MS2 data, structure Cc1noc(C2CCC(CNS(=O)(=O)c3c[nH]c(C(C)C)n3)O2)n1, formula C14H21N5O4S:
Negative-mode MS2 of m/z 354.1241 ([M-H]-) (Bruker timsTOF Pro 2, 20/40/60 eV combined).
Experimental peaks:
**Dominant [>30%]** 109.0776,354.1242
**Intermediate [5-30%]** 108.0698,124.0643,172.0304,188.0506,214.0654,270.0920
CCS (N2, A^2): 178.8
